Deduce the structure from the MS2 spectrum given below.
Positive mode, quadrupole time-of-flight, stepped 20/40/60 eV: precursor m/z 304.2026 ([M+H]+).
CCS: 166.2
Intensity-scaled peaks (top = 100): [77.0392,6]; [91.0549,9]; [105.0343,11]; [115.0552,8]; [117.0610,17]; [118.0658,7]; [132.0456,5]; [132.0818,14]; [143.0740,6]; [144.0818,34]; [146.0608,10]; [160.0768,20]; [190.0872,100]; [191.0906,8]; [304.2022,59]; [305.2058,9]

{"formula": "C17H25N3O2", "smiles": "CNC1CCCN(C(=O)c2ccccc2N2CCOCC2)C1"}
